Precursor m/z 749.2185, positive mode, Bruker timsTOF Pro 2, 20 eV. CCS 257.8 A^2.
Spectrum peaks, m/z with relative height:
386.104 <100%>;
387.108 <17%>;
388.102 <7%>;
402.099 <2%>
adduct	[2M+Na]+
formula	C18H19ClFN3O2
fragments	386.104 C18H19ClFN3NaO2+
